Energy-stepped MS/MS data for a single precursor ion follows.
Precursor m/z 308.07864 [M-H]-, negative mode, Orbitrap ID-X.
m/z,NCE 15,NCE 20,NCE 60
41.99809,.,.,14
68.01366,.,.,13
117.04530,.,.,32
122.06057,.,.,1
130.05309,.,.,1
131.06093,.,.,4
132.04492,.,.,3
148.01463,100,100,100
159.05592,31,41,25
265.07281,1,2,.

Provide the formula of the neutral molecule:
C15H11N5O3
Structure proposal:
NC(=O)c1nccnc1C(=O)Nc1cccc(-c2ncco2)c1
